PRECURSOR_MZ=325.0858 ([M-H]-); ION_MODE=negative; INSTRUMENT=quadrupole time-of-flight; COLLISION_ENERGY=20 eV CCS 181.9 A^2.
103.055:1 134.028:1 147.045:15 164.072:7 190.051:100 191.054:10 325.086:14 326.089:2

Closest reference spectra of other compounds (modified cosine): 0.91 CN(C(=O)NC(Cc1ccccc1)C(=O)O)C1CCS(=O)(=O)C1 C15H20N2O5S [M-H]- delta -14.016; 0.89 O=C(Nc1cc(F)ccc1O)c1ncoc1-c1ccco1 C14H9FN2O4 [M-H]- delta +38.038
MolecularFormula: C14H18N2O5S
Key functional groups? carboxylic acid; sulfone; urea; benzene ring
Elucidated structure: O=C(O)C(Cc1ccccc1)NC(=O)N1CCS(=O)(=O)CC1
